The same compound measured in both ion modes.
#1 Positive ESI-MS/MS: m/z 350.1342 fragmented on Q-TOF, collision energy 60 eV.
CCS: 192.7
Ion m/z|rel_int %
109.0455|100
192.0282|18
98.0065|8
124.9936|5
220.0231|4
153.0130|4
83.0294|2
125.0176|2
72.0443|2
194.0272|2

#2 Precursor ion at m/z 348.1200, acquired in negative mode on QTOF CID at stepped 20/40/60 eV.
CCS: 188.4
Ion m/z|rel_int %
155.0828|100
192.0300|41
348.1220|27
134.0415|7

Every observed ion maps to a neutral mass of 349.1269 from 350.1342 as [M+H]+; 349.1273 from 348.1200 as [M-H]-.
{"formula": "C17H20FN3O2S", "fragments": "from the [M+H]+ precursor, 220.0231 C11H7FNOS+, 192.0282 C10H7FNS+, 124.9936 C5H3NOS+, 109.0455 C7H6F+", "smiles": "CC(C)NC(=O)CCNC(=O)c1cnc(Cc2ccc(F)cc2)s1"}
